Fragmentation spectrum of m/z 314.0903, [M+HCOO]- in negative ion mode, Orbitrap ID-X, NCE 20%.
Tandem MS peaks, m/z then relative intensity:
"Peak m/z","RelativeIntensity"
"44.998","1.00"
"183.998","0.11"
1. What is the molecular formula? C10H12FN5O3
2. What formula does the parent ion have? C11H13FN5O5-
3. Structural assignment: Nc1ncnc2c1ncn2C1OC(CO)C(O)C1F
